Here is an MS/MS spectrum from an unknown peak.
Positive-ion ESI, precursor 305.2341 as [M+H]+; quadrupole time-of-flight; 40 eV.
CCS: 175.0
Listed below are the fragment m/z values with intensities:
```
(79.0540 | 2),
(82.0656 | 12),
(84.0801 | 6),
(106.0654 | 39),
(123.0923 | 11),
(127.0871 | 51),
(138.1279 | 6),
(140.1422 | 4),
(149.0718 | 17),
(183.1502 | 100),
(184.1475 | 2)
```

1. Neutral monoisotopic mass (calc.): 304.2263
2. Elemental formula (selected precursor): C17H29N4O+
3. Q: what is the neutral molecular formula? C17H28N4O
4. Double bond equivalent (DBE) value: 6
5. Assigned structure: Cc1cccnc1CNC(=O)NCC1CCN(CC(C)C)C1
